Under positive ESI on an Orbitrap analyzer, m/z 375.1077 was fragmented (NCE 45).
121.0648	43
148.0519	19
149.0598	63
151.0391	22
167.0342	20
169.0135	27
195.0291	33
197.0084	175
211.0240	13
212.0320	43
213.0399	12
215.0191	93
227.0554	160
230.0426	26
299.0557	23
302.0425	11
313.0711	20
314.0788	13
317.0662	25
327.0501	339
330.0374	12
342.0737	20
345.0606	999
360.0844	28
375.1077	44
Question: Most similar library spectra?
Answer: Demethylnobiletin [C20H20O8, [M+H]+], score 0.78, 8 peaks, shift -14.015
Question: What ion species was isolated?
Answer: [M+H]+
Question: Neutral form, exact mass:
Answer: 374.1002
Question: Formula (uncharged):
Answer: C19H18O8
Question: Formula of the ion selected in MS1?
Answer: C19H19O8+
Question: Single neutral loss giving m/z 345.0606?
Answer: C2H6
Question: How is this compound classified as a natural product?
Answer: Shikimates and Phenylpropanoids / Flavonoids
Question: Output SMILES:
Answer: COc1cccc(O)c1-c1cc(=O)c2c(O)c(OC)c(OC)c(OC)c2o1
Question: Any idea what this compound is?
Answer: Skullcapflavone II
